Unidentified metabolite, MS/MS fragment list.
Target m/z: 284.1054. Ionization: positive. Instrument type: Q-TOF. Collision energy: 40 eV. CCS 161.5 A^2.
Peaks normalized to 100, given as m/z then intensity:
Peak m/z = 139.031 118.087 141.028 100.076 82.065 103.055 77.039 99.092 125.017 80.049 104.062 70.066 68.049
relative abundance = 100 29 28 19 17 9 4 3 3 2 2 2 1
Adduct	[M+H]+
Formula	C14H18ClNO3
Smiles	Cc1cccc(CC(=O)N2CC(O)CC2CO)c1Cl
Name	2-(2-chloro-3-methylphenyl)-1-[(2S,4R)-4-hydroxy-2-(hydroxymethyl)pyrrolidin-1-yl]ethan-1-one
